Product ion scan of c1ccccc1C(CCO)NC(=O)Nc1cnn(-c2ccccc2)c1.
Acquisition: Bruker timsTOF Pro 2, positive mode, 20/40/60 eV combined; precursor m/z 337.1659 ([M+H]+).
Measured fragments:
186.067 100 C10H8N3O+
337.166 21 C19H21N4O2+
91.054 20 C7H7+
105.070 19 C8H9+
143.061 19 C9H7N2+
131.061 17 C8H7N2+
203.093 12 C10H11N4O+
116.050 11 C8H6N+
135.081 9 C9H11O+
117.070 9 C9H9+
168.056 8 C10H6N3+
158.070 8 C9H8N3+
